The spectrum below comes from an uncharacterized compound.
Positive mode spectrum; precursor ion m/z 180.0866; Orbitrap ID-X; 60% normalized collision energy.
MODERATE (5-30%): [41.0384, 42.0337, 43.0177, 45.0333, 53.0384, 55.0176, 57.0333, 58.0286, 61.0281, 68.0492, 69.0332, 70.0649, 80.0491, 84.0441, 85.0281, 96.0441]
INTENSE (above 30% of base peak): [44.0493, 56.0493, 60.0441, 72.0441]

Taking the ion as [M+H]+, the neutral mass is 180.0866 - 1.0073 = 179.0793 Da.
Restricting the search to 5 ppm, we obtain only C6H13NO5 (deviation -0.3 ppm, RDBE 1).
Candidate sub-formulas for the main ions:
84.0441 C4H6NO+, loss of C2H8O4
72.0441 C3H6NO+, loss of C3H8O4
70.0649 C4H8N+, loss of C2H6O5
69.0332 C4H5O+, loss of C2H9NO4
60.0441 C2H6NO+, loss of C4H8O4
56.0493 C3H6N+, loss of C3H8O5
44.0493 C2H6N+, loss of C4H8O5
42.0337 C2H4N+, loss of C4H10O5
41.0384 C3H5+, loss of C3H9NO5
For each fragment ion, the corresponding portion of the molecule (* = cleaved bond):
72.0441 *C(N)C(*)C=O
Likely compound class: Organic oxygen compounds / Organooxygen compounds
This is Kanosamine (C6H13NO5): NC(C(O)C=O)C(O)C(O)CO
